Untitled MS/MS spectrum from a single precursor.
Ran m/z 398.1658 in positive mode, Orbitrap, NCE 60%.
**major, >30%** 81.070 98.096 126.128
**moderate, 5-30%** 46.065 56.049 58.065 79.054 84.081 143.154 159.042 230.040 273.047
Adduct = [M+H]+
Formula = C17H21F6N3O
Smiles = CN(C)C1CCCCC1NC(=O)Nc1cc(C(F)(F)F)cc(C(F)(F)F)c1
